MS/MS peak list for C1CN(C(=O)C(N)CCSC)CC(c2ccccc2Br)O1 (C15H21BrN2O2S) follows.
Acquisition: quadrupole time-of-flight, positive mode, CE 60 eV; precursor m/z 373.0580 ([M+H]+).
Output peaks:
#Mass;Relative;assignment
103.0543;7;C8H7+
104.0556;10;
104.0633;25;C8H8+
116.0629;10;C9H8+
118.0660;91;
130.0659;100;C9H8N+
132.0807;21;C9H10N+
144.0818;26;C10H10N+
163.0987;10;C10H13NO+
168.9644;23;C7H6Br+
180.9661;8;C8H6Br+
196.9826;19;
197.9923;39;C8H9BrN+
224.0051;12;C10H11BrN+
242.0186;33;C10H13BrNO+
CCS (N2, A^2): 179.2
